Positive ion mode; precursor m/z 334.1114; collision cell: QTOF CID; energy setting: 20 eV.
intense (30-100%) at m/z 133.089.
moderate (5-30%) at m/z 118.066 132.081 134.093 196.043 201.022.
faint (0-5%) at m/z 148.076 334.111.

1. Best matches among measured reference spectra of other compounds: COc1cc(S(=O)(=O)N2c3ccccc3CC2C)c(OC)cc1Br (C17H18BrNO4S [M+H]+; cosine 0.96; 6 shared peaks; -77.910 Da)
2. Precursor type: [M+H]+
3. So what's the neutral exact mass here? 333.1035
4. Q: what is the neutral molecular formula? C17H19NO4S
5. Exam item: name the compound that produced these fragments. 1-(2,4-dimethoxybenzenesulfonyl)-2-methyl-2,3-dihydro-1H-indole
6. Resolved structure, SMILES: c1ccc2c(c1)CC(C)N2S(=O)(=O)c1ccc(OC)cc1OC
